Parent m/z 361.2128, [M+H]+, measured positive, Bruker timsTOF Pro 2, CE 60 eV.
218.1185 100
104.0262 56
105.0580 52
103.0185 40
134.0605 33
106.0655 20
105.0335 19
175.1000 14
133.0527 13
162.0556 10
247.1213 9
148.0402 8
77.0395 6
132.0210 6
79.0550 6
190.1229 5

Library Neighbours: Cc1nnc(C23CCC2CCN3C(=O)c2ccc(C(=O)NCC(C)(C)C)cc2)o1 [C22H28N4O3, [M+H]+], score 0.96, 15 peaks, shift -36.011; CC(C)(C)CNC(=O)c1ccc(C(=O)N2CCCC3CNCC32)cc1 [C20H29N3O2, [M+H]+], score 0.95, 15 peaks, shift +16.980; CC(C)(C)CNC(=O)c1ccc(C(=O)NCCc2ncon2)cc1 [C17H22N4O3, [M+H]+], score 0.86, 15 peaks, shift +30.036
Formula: C20H28N2O4
Diagnostic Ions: 105.0335 = benzoyl; 77.0395 = phenyl
Smiles: C1OCCC12COCCN2C(=O)c1ccc(C(=O)NCC(C)(C)C)cc1
